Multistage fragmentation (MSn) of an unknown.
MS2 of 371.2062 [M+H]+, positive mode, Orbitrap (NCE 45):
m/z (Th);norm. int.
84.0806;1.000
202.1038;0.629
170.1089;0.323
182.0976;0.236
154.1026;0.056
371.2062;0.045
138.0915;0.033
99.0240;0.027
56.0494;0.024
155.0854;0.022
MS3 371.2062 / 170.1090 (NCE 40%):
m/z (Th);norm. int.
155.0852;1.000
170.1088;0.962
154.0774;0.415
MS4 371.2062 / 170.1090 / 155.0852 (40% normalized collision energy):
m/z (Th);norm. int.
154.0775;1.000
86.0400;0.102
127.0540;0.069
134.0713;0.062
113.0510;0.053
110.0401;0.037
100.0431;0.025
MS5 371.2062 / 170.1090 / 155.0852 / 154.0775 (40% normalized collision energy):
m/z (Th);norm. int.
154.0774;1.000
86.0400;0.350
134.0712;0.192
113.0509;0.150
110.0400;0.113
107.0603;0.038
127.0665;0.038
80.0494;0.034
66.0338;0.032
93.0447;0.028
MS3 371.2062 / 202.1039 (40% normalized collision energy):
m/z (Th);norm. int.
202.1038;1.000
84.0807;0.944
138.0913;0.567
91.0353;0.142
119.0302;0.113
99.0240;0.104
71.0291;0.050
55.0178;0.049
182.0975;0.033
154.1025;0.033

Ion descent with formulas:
C18H26F3N4O+, minus C10H13F2NO gives C8H13FN3+, minus CH3 gives C7H10FN3+, minus H gives C7H9FN3+
C18H26F3N4O+, minus C8H12FN3 gives C10H14F2NO+
{"formula": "C18H25F3N4O", "smiles": "CC(C)c1ncnc(N(C)C2CCCN(C(=O)C3CC(F)(F)C3)C2)c1F"}
